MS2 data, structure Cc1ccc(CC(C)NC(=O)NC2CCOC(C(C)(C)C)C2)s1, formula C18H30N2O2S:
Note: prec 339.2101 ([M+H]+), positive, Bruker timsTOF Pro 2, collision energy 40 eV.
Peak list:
> (69.0705 2) <C5H9+>
> (74.0606 14) <C3H8NO+>
> (79.0549 3) <C6H7+>
> (81.0704 20) <C6H9+>
> (85.0654 5) <C5H9O+>
> (87.0811 9) <C5H11O+>
> (95.0858 4) <C7H11+>
> (97.0110 3) <C5H5S+>
> (97.1016 6) <C7H13+>
> (105.0704 4) <C8H9+>
> (111.0267 35) <C6H7S+>
> (111.1171 4) <C8H15+>
> (123.1172 16) <C9H15+>
> (139.0580 100) <C8H11S+>
> (141.1278 9) <C9H17O+>
> (158.1542 21) <C9H20NO+>
CCS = 180.6
